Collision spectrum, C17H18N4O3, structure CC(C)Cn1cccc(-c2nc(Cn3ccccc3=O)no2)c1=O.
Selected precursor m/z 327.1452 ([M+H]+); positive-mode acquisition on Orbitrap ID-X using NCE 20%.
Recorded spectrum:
Product m/z	INTENSITY	Annotation
96.044	81	C5H6NO+
123.055	13
151.050	24
177.102	78
178.086	25
196.097	100
205.097	21
327.145	37	C17H19N4O3+
